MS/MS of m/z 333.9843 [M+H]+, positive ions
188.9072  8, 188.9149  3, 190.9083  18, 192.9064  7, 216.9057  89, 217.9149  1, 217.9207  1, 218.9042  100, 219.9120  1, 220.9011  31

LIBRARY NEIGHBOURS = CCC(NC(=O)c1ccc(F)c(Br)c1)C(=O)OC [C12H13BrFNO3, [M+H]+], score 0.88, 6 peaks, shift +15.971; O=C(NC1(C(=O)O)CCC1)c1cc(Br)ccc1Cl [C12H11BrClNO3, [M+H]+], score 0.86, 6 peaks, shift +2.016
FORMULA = C12H13BrClNO3
FRAGMENTS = 216.9057 C7H3BrClO+
SMILES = COC(=O)C(C)(C)NC(=O)c1cc(Br)ccc1Cl
NAME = methyl 2-[(5-bromo-2-chlorophenyl)formamido]-2-methylpropanoate
INSTRUMENT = Bruker timsTOF Pro 2
COLLISION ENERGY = 40 eV
CCS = 161.2
